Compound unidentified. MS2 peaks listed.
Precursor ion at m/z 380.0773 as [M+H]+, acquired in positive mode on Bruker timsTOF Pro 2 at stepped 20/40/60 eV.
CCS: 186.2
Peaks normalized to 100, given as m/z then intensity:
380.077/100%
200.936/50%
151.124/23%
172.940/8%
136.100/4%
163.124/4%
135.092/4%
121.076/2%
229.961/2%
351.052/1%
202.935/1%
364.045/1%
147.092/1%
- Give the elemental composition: C17H19BrFN3O
- Can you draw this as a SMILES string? CC(C)c1nc2c(n1C)CCN(C(=O)c1cc(Br)ccc1F)C2
